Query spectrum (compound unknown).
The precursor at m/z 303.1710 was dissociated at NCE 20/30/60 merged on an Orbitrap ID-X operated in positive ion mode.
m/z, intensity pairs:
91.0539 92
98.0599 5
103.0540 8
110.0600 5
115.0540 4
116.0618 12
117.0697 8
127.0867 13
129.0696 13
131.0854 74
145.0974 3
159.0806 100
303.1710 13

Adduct [M+H]+ -> M = 303.1710 - 1.0073 = 302.1637 Da
At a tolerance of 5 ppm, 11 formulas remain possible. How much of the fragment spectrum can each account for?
C10H22N8OS 0.0 ppm, 64%
C8H24FN6O3P +1.9 ppm, 60%
C17H22N2O3 +2.3 ppm, 100%
Under C17H22N2O3, m/z 159.0806 reads as C11H11O+; under C10H22N8OS it has no valid formula.
The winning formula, C17H22N2O3, shows a +2.3 ppm deviation and RDBE 8.
What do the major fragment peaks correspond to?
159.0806 C11H11O+, loss of C6H12N2O2
131.0854 C10H11+, loss of C7H12N2O3
129.0696 C10H9+, loss of C7H14N2O3
127.0867 C6H11N2O+, loss of C11H12O2
116.0618 C9H8+, loss of C8H15N2O3
103.0540 C8H7+, loss of C9H16N2O3
91.0539 C7H7+, loss of C10H16N2O3; benzyl/tropylium
Q: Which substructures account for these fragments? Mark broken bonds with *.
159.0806 *C(=O)C1(Cc2ccccc2)CC1
131.0854 *C1(Cc2ccccc2)CC1
129.0696 *C1(Cc2ccccc2)CC1
127.0867 *N1CCC(*)(C(N)=O)CC1
Final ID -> NC(=O)C1(O)CCN(C(=O)C2(Cc3ccccc3)CC2)CC1 | C17H22N2O3
